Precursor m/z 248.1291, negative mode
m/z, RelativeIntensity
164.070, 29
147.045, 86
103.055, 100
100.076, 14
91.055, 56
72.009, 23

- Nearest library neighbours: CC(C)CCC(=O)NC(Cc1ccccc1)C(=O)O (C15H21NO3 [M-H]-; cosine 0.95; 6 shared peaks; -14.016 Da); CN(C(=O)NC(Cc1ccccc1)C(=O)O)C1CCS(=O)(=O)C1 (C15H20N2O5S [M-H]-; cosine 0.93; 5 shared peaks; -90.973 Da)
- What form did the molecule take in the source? [M-H]-
- Formula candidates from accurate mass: C12H21F2NS (+0.4 ppm), C14H19NO3 (-0.5 ppm), C8H20N5O2P (+3.7 ppm), C7H16FN7O2 (+5.7 ppm), C12H18F3NO (+9.3 ppm); 8 CHNOPSFCl formulas within 10 ppm
- Chemical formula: C14H19NO3
- Which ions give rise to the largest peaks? 164.070 C9H10NO2-; 147.045 C9H7O2-; 103.055 C8H7-; 100.076 C5H10NO-; 91.055 C7H7-; 72.009 C2H2NO2-
- SMILES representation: CCCCC(=O)NC(Cc1ccccc1)C(=O)O
- Which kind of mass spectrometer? Bruker timsTOF Pro 2
- Which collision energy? 40 eV
- Collision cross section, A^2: 162.1
